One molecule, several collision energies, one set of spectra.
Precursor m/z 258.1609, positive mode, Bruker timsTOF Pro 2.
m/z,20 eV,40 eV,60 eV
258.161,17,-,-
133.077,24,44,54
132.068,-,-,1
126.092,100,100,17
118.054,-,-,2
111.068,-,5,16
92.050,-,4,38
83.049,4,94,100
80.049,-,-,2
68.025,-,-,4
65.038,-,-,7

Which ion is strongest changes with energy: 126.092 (C7H12NO+) at the low end, 83.049 (C5H7O+) at the high end.
Ion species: [M+H]+
Chemical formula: C15H19N3O
Structure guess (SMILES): Cc1nc2ccccc2n1CCNC(=O)C1CC1C
